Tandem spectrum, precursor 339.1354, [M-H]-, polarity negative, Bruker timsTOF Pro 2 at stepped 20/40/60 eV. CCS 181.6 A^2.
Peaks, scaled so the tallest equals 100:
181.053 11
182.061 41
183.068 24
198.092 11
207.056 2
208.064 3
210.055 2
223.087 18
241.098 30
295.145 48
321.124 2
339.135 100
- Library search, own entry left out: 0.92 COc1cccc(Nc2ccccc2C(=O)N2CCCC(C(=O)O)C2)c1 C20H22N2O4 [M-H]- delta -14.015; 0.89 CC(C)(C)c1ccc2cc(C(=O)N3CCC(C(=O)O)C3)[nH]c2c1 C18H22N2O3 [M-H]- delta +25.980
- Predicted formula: C19H20N2O4
- Which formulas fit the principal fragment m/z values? 295.145 C18H19N2O2-; 241.098 C14H13N2O2-; 182.061 C12H8NO-
- Give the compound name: 1-{2-[(3-methoxyphenyl)amino]benzoyl}pyrrolidine-3-carboxylic acid
- Annotation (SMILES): C(=O)(c1ccccc1Nc1cccc(OC)c1)N1CCC(C(=O)O)C1
